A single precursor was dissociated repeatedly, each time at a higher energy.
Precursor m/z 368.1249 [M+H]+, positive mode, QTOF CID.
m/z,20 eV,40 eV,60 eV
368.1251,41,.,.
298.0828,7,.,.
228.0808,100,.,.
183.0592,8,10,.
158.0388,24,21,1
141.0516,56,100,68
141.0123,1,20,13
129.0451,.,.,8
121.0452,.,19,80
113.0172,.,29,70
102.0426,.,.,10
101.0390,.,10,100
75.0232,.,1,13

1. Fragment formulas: 158.0388 C5H8N3OS+; 141.0516 C8H7F2+; 121.0452 C8H6F+; 113.0172 C4H5N2S+; 101.0390 C8H5+; 75.0232 C6H3+
2. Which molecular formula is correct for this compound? C17H19F2N3O2S
3. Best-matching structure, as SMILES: CC(C)C(=O)Nc1nc(CC(=O)NC(C)c2ccc(F)cc2F)cs1
